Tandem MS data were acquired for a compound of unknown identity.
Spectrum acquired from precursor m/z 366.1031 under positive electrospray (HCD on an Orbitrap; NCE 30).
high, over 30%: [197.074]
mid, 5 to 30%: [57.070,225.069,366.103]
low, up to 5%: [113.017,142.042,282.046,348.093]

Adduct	[M+H]+
Formula	C17H20ClN3O2S
Smiles	Cc1ccc(NC(=O)Cc2csc(NC(=O)C(C)(C)C)n2)cc1Cl
Name	N-(4-{[(3-chloro-4-methylphenyl)carbamoyl]methyl}-1,3-thiazol-2-yl)-2,2-dimethylpropanamide
